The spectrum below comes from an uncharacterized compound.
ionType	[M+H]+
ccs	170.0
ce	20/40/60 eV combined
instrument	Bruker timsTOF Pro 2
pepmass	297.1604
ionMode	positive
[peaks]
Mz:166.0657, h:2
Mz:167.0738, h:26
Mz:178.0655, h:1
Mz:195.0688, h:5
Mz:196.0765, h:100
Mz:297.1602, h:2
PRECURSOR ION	C18H21N2O2+
FRAGMENTS	196.0765 C13H10NO+; 195.0688 C13H9NO+; 167.0738 C12H9N+
FORMULA	C18H20N2O2
GROUPS	amide, aniline nitrogen, benzene ring
SMILES	O=C(NCC1CCCO1)c1ccccc1Nc1ccccc1
